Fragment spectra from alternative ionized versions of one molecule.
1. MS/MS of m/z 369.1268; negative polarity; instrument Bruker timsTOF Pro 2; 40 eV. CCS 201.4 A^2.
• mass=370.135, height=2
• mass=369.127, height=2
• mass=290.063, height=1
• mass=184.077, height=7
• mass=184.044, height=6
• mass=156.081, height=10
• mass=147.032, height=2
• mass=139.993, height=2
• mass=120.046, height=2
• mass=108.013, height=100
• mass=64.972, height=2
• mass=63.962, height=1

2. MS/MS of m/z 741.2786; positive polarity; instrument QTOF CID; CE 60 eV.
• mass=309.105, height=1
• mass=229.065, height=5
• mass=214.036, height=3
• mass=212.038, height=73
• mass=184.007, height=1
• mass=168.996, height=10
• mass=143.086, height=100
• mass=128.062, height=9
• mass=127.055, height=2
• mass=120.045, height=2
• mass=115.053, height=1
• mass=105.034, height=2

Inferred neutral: 370.1341 from 369.1268 as [M-H]-, 370.1357 from 741.2786 as [2M+H]+
Identify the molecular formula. C20H22N2O3S. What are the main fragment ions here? from the [2M+H]+ precursor, 229.065 C17H9O+, 212.038 C9H10NO3S+, 168.996 C7H5O3S+, 143.086 C11H11+, 128.062 C10H8+. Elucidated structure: CN(C)S(=O)(=O)c1cccc(C(=O)NC2C3CCc4ccccc4C32)c1.
